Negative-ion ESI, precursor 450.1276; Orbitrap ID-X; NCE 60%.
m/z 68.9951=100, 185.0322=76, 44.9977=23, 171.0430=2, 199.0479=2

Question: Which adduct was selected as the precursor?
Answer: [M+HCOO]-
Question: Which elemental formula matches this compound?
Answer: C20H18F3N3O3
Question: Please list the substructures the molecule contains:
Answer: amide, benzene ring, imidazole, trifluoromethyl
Question: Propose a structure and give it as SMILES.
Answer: O=C(Cn1c(C(F)(F)F)nc2ccccc21)NCc1ccc2c(c1)OCCCO2
Question: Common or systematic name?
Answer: N-[(3,4-DIHYDRO-2H-1,5-BENZODIOXEPIN-7-YL)METHYL]-2-[2-(TRIFLUOROMETHYL)-1H-1,3-BENZODIAZOL-1-YL]ACETAMIDE
